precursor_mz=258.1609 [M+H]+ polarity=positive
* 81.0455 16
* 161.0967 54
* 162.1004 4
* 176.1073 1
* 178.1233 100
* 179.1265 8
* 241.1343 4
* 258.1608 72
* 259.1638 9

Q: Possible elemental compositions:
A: C7H21ClFN7 (+2.0 ppm), C15H19N3O (+3.2 ppm), C10H19F4N3 (+8.2 ppm), C12H23N3OS (-10.0 ppm); 9 CHNOPSFCl formulas within 10 ppm
Q: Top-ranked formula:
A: C15H19N3O
Q: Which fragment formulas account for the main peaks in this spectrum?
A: 241.1343 C15H17N2O+, 178.1233 C11H16NO+, 161.0967 C11H13O+, 81.0455 C4H5N2+
Q: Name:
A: 4-{[2-(3-methoxyphenyl)pyrrolidin-1-yl]methyl}-1H-imidazole
Q: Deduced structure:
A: COc1cccc(C2CCCN2Cc2c[nH]cn2)c1
Q: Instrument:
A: Bruker timsTOF Pro 2
Q: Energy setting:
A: 20 eV
Q: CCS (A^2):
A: 161.9
